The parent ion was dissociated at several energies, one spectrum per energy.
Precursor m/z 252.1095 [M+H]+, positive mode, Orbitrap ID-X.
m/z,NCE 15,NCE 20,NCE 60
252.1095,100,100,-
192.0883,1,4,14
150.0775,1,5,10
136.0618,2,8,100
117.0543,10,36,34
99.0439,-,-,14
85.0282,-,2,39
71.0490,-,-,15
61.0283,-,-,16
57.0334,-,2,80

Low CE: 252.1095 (C10H14N5O3+) most intense. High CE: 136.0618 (C5H6N5+) most intense.
{"fragments": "192.0883 C8H10N5O+, 136.0618 C5H6N5+, 117.0543 C5H9O3+, 99.0439 C5H7O2+, 85.0282 C4H5O2+, 71.0490 C4H7O+, 61.0283 C2H5O2+, 57.0334 C3H5O+", "formula": "C10H13N5O3", "class": "Imidazopyrimidines / Purines and purine derivatives", "smiles": "COC(=O)C(O)CCn1cnc2c(N)ncnc21"}
